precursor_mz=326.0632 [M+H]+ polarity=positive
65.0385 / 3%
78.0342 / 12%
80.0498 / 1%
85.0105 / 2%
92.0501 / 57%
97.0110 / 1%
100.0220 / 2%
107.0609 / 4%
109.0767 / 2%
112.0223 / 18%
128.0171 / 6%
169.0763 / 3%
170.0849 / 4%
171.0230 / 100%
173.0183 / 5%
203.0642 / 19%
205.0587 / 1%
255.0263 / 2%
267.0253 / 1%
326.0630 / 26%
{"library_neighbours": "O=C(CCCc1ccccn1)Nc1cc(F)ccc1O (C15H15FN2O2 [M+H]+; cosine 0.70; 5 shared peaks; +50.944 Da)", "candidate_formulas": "C21H11NOS (-0.7 ppm), C13H15N3O3S2 (+1.4 ppm), C10H17Cl2N5OS (+8.7 ppm); 81 CHNOPSFCl formulas within 10 ppm", "formula": "C13H15N3O3S2", "fragments": "171.0230 C6H7N2O2S+, 112.0223 C5H6NS+, 92.0501 C6H6N+", "groups": "amide; sulfonamide; pyridine; thiophene", "smiles": "CC(=O)NCc1ccc(S(=O)(=O)NCc2ccccn2)s1", "instrument": "Bruker timsTOF Pro 2", "collision_energy": "stepped 20/40/60 eV", "ccs": "166.3"}
